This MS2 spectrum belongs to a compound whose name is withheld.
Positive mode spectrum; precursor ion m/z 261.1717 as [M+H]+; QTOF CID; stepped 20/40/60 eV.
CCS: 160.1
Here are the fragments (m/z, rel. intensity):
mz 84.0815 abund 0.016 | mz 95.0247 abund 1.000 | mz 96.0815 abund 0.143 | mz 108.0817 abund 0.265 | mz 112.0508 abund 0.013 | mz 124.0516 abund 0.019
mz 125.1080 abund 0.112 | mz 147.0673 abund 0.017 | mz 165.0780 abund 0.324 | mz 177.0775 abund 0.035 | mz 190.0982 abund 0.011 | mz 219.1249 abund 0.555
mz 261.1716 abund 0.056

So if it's [M+H]+, the molecule itself is 261.1717 - 1.0073 = 260.1644 Da.
Considering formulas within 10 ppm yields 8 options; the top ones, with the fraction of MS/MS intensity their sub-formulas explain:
C14H20N4O +2.7 ppm, 100%
C12H25N2O2P -3.6 ppm, 58%
C7H17FN10 +8.7 ppm, 59%
Annotation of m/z 95.0247 as C4H3N2O+ requires C14H20N4O; C7H17FN10 cannot supply it.
Top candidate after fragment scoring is C14H20N4O at +2.7 ppm with RDBE 7.
Proposed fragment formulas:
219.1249 C11H15N4O+, loss of propene (C3H6)
165.0780 C7H9N4O+, loss of C7H12
108.0817 C7H10N+, loss of C7H11N3O
96.0815 C6H10N+, loss of C8H11N3O
95.0247 C4H3N2O+, loss of C10H18N2
Fragment-to-structure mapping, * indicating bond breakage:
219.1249 *CN(CCC#N)C(=O)c1ccnn1C(C)C
165.0780 *N(CCC#N)C(=O)c1ccnn1*
96.0815 *CCN(*)CC1CC1
Verdict: CC(C)n1nccc1C(=O)N(CCC#N)CC1CC1 (formula C14H20N4O).
